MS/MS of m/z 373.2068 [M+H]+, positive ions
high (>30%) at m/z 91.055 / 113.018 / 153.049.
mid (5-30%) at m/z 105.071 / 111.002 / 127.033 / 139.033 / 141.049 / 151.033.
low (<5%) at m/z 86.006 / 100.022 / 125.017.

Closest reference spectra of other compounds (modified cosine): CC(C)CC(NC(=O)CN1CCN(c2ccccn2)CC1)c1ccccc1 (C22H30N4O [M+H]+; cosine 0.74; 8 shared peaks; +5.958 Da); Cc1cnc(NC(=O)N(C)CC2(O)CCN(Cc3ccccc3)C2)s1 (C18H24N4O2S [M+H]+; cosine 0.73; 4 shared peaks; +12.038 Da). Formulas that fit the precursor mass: C25H25FN2 (-1.8 ppm), C20H28N4OS (+3.1 ppm), C14H28ClF3N6 (-5.6 ppm), C11H30Cl2N10 (-9.9 ppm); 59 CHNOPSFCl formulas within 10 ppm. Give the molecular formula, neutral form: C20H28N4OS. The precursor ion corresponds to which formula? C20H29N4OS+. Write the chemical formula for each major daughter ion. 153.049 C7H9N2S+, 141.049 C6H9N2S+, 127.033 C5H7N2S+, 113.018 C4H5N2S+, 91.055 C7H7+. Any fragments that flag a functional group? 91.055 = benzyl/tropylium. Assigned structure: CC(C)C(NC(=O)CN1CCCN(c2nccs2)CC1)c1ccccc1. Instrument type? Bruker timsTOF Pro 2. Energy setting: 60 eV. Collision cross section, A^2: 188.9.
